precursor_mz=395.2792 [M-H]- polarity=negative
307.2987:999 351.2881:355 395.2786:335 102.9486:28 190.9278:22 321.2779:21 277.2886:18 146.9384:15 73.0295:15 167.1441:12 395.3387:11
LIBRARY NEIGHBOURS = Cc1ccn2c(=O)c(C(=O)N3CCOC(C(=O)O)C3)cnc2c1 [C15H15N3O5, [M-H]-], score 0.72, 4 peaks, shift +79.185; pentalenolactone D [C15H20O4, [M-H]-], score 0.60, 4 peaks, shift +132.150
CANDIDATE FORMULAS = C18H41ClN4O3 (-0.6 ppm), C24H41FOS (+0.7 ppm), C16H37FN6O4 (+1.1 ppm), C23H40O5 (-2.8 ppm), C19H36F4N4 (-2.9 ppm); 14 CHNOPSFCl formulas within 5 ppm
FORMULA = C23H40O5
PRECURSOR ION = C23H39O5-
NEUTRAL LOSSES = CO2 (carbon dioxide) to 351.2881
RDBE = 4
CLASS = Lipids and lipid-like molecules > Prenol lipids > Diterpenoids
GROUPS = carboxylic acid; alcohol
SMILES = CCC(C)CC(C)CC(CO)CC(C)C=C(C)C=C(CC(C)C(=O)O)C(=O)O
NAME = Radiclonic acid
INSTRUMENT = Orbitrap ID-X, MSn scans merged into one pseudo-MS2
COLLISION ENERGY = merged NCE 20/30/40/45/60
